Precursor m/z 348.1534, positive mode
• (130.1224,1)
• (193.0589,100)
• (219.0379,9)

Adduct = [M+H]+
Formula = C15H20F3N3O3
Fragments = 219.0379 C8H6F3N2O2+, 193.0589 C7H8F3N2O+
Smiles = CC(NC(=O)Nc1cccn(CC(F)(F)F)c1=O)C1CCOCC1
Instrument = Bruker timsTOF Pro 2
Collision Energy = 20 eV
Ccs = 177.9
